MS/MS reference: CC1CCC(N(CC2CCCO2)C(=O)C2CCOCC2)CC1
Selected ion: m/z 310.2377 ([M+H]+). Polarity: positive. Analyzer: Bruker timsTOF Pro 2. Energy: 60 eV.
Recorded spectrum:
strong (>30%): 67.0544 85.0652 102.0917
medium (5-30%): 65.0385 69.0694 83.0488 84.0811 97.1010
weak (<5%): 113.0626
